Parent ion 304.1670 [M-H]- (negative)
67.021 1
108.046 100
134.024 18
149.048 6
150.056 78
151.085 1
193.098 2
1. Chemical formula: C16H23N3O3
2. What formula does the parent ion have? C16H22N3O3-
3. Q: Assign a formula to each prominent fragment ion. 150.056 C8H8NO2-, 149.048 C8H7NO2-, 134.024 C7H4NO2-, 108.046 C6H6NO-
4. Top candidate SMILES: CC(=O)Nc1cccc(OCCNC(=O)NC2CCCC2)c1
5. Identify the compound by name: N-(3-{2-[(cyclopentylcarbamoyl)amino]ethoxy}phenyl)acetamide
6. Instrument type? Bruker timsTOF Pro 2
7. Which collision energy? 40 eV
8. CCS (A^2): 172.2
